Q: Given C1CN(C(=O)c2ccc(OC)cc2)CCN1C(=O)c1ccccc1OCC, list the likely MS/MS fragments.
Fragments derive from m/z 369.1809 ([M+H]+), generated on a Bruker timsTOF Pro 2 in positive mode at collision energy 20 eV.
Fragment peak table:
#1 121.065 : 12
#2 135.044 : 56
#3 149.060 : 100
#4 369.182 : 8
